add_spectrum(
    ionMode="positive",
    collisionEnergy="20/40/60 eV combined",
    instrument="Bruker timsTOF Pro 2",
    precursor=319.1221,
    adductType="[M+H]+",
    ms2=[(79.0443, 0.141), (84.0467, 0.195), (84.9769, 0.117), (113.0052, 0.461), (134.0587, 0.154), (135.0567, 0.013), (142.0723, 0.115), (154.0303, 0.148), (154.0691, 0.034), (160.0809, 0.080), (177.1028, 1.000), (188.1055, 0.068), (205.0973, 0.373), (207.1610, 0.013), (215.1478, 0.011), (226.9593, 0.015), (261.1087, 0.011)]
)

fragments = 205.0973 C11H13N2O2+, 177.1028 C10H13N2O+, 134.0587 C8H8NO+
formula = C15H18N4O2S
smiles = c1ccc(N2CCN(C(=O)c3snnc3CC)CC2)c(O)c1
name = 2-[4-(4-ethyl-1,2,3-thiadiazole-5-carbonyl)piperazin-1-yl]phenol
